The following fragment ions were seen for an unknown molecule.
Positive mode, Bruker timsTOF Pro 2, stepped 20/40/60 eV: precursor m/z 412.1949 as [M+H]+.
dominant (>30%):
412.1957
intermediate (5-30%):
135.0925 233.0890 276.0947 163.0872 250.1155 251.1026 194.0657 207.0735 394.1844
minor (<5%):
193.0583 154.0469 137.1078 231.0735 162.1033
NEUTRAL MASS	411.1871
PRECURSOR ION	C22H24F2N5O+
FRAGMENTS	394.1844 C22H22F2N5+, 276.0947 C14H12F2N3O+, 250.1155 C13H14F2N3+, 233.0890 C13H11F2N2+, 207.0735 C11H9F2N2+, 194.0657 C10H8F2N2+, 193.0583 C10H7F2N2+, 163.0872 C9H11N2O+
FORMULA	C22H23F2N5O
SMILES	O=C(Cc1cn2c(n1)CCCC2)NC1CCc2nc(-c3ccc(F)cc3F)cn2C1
